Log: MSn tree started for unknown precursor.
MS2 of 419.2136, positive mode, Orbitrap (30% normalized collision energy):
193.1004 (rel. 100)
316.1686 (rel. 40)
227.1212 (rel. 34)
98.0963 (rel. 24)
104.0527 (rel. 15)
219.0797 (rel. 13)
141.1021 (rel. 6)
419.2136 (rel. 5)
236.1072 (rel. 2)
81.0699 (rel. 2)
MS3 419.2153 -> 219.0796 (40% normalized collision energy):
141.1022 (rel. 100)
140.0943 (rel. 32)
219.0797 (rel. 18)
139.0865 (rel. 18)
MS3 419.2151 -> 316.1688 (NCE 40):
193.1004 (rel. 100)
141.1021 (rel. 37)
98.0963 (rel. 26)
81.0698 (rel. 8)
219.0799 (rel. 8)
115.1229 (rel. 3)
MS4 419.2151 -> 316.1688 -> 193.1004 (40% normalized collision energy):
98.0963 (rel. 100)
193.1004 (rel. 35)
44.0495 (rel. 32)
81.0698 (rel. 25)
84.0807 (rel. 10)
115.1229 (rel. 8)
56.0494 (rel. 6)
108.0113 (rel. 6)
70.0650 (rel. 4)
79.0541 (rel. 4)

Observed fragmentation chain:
C18H35N4O3S2+ -(C10H20N2S)-> C8H15N2O3S+
C18H35N4O3S2+ -(C4H9NS)-> C14H26N3O3S+ -(C7H9NO)-> C7H17N2O2S+
adduct	[M+H]+
formula	C18H34N4O3S2
smiles	CS(=O)(=O)NCC1CCCCN1C(=O)NCC1(N2CCSCC2)CCCC1
